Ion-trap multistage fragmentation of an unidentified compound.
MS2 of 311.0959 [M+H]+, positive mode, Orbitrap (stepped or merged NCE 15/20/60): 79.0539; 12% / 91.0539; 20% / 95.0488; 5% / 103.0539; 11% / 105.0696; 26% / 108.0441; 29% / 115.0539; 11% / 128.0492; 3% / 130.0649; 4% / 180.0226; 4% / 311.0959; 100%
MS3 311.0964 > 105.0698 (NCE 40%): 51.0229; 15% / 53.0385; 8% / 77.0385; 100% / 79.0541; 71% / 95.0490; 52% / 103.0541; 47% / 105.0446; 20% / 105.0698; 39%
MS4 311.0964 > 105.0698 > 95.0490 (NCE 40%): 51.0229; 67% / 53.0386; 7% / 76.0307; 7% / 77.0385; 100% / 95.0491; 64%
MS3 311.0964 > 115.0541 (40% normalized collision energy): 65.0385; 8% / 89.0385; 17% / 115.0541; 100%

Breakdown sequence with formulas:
C16H15N4OS+ -(C8H6N4OS)-> C8H9+
1. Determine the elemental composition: C16H14N4OS
2. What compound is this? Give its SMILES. Cc1occc1-c1nnc2sc(CCc3ccccc3)nn12
